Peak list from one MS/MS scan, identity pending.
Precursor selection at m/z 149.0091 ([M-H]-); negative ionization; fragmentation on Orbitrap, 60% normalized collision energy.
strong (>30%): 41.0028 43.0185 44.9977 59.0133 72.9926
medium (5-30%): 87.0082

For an [M-H]- ion, the uncharged species has mass 149.0091 + 1.0073 = 150.0164 Da.
Only C4H6O6 satisfies the 5 ppm criterion, deviating by -0.4 ppm (RDBE 2).
Explained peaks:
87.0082 C3H3O3-, loss of CH2O3
72.9926 C2HO3-, loss of C2H4O3
59.0133 C2H3O2-, loss of C2H2O4; acetate or sugar cross-ring ion
44.9977 CHO2-, loss of C3H4O4
43.0185 C2H3O-, loss of C2H2O5
41.0028 C2HO-, loss of C2H4O5
Origin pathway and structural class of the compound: Fatty acids > Fatty Acids and Conjugates > Hydroxy fatty acids
Reported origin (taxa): Punica granatum, Vitis vinifera, Tamarindus indica and others
Matched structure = Tartaric acid, C4H6O6, OC(C(=O)O)C(O)C(=O)O
The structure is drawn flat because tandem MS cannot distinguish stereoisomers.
